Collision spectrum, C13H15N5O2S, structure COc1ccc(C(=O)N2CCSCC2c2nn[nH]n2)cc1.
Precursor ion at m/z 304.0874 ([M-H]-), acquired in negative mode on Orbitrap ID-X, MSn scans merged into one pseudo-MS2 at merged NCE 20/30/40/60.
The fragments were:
41.9983 7 CNO-
42.0093 19
69.9878 3 C3H2S-
70.9956 51 C3H3S-
85.0113 2 C4H5S-
150.0559 10 C8H8NO2-
176.0714 3 C10H10NO2-
210.0590 4 C10H12NO2S-
304.0875 100 C13H14N5O2S-
